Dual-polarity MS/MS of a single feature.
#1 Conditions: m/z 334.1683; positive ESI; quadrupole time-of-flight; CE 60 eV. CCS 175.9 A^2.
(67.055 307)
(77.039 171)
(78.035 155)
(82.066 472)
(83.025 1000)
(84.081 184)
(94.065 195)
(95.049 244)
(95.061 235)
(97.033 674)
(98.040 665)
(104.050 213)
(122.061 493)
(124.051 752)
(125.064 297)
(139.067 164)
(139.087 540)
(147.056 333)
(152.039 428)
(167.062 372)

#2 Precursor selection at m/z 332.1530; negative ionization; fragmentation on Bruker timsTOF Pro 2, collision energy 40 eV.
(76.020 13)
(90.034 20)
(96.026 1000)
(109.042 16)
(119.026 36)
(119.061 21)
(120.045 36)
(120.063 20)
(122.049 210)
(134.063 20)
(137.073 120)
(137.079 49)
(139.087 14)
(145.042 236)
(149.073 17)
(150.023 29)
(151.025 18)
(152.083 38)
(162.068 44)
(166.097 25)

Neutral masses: 333.1610 from 334.1683 as [M+H]+, 333.1603 from 332.1530 as [M-H]-.
Anyone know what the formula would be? C16H20FN5O2. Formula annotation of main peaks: from the [M+H]+ precursor, 139.087 C7H11N2O+, 124.051 C5H6N3O+, 122.061 C7H8NO+, 98.040 C5H5FN+, 97.033 C5H4FN+. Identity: N-[1-(3-fluoropyridin-4-yl)ethyl]-3-(3-methyl-1,2,4-oxadiazol-5-yl)piperidine-1-carboxamide. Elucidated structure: Cc1noc(C2CCCN(C(=O)NC(C)c3ccncc3F)C2)n1.
